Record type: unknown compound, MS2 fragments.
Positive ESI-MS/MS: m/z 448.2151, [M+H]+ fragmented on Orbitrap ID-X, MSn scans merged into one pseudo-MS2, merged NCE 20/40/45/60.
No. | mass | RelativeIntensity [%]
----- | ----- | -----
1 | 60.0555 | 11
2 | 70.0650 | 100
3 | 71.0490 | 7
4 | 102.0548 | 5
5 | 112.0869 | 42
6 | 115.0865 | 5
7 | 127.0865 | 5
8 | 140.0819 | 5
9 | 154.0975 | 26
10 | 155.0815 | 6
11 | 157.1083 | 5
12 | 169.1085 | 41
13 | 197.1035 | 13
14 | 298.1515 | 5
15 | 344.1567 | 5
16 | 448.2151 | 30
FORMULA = C16H29N7O8
SMILES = C(=O)(NCC(=O)NC(CCC(=O)O)C(=O)NC(CO)C(=O)O)C(N)CCCN=C(N)N
NAME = Arg-gly-glu-ser
